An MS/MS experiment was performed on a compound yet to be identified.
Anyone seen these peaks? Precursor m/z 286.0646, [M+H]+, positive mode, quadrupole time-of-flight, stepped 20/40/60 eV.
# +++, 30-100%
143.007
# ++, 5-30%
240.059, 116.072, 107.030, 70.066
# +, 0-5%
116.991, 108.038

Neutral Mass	285.0568
Precursor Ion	C13H14ClFNO3+
Formula	C13H13ClFNO3
Rdbe	7
Groups	carboxylic acid, amide, benzene ring, aryl fluoride, aryl chloride
Smiles	O=C(Cc1c(F)cccc1Cl)NC1(C(=O)O)CCC1
